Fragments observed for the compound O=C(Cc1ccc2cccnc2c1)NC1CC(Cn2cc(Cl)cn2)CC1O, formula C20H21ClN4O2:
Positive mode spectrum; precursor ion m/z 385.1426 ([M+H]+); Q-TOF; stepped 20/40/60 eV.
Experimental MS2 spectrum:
77.039 Th / 24, 79.054 Th / 52, 96.081 Th / 28, 103.006 Th / 12, 114.091 Th / 5, 142.066 Th / 77, 170.060 Th / 56, 181.053 Th / 9, 187.087 Th / 16, 367.132 Th / 25, 385.143 Th / 100
